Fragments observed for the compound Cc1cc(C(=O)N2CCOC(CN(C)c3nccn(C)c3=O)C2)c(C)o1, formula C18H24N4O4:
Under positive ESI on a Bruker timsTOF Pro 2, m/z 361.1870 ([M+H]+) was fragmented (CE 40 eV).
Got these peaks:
**STRONG (over 30%)** 123.045 [C7H7O2+]
**MEDIUM (5 to 30%)** 152.083 [C7H10N3O+], 178.098 [C9H12N3O+], 196.109 [C9H14N3O2+]
**WEAK (up to 5%)** 81.034 [C5H5O+]
